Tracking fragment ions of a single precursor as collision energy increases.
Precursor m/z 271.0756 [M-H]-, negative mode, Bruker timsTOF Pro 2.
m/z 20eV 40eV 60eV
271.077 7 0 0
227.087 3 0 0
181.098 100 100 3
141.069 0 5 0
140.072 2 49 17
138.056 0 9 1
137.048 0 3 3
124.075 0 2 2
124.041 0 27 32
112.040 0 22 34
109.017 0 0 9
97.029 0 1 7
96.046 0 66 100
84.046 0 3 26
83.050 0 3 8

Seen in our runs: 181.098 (C9H13N2O2-) tops the low-energy scan, 96.046 (C5H6NO-) tops the high-energy scan.
- Assign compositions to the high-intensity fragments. 181.098 C9H13N2O2-, 140.072 C7H10NO2-, 124.041 C6H6NO2-, 112.040 C5H6NO2-, 96.046 C5H6NO-, 84.046 C4H6NO-
- Molecular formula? C11H16N2O4S
- Deduced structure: C(=O)(NC1(C(=O)O)CCSC1)C1CC(=O)N(C)C1
